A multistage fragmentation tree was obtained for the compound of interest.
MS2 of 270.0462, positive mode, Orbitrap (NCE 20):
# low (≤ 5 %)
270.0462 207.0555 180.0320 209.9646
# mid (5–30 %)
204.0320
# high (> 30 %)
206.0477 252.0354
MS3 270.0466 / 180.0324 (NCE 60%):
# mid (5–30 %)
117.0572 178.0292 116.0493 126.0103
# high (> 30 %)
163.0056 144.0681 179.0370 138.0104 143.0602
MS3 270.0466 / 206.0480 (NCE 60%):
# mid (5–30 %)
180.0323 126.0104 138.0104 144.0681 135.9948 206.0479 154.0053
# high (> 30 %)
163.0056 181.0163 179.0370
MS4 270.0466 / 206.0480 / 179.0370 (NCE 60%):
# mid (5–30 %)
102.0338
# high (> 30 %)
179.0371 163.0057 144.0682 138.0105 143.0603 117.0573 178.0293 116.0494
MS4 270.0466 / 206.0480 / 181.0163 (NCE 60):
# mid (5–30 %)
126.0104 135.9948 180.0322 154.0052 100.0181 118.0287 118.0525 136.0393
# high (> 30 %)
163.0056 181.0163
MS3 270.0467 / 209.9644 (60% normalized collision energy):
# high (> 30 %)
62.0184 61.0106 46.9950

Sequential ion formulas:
C11H13ClN3OS+, minus C3H6OS gives C8H7ClN3+
C11H13ClN3OS+, minus CH4OS gives C10H9ClN3+, minus CHN gives C9H8ClN2+
- How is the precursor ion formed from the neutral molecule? [M+H]+
- What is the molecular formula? C11H12ClN3OS
- SMILES: C[S+]([O-])CCNc1ccc2cc(Cl)cnc2n1
